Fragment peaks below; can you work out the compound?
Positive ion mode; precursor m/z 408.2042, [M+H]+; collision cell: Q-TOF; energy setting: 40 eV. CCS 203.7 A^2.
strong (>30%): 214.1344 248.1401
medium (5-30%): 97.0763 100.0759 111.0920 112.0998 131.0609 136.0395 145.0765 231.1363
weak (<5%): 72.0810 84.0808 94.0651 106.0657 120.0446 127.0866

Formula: C22H25N5O3
Smiles: Cc1ccc(-c2noc(C(C)N3CCN(Cc4ccccc4[N+](=O)[O-])CC3)n2)cc1
Name: 1-{1-[3-(4-methylphenyl)-1,2,4-oxadiazol-5-yl]ethyl}-4-[(2-nitrophenyl)methyl]piperazine
